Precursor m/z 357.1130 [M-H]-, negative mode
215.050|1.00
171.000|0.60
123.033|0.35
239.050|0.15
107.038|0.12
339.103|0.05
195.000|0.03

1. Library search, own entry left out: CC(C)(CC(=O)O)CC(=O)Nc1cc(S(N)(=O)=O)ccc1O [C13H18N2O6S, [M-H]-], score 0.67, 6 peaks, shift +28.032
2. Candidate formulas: C15H22N2O6S (+1.2 ppm), C21H17F3O2 (+6.2 ppm), C13H16F6N4O (-7.1 ppm), C12H26N2O6S2 (-8.2 ppm); 96 CHNOPSFCl formulas within 10 ppm
3. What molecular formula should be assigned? C15H22N2O6S
4. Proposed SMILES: CN(C)S(=O)(=O)c1ccc(O)c(NC(=O)CC(C)(C)CC(=O)O)c1
5. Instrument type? Bruker timsTOF Pro 2
6. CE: 40 eV
7. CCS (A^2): 180.9
